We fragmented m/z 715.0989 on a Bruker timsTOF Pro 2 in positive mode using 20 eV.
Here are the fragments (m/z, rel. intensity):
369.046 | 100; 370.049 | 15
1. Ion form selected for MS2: [2M+Na]+
2. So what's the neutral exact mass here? 346.0558
3. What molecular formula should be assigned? C15H14N4O2S2
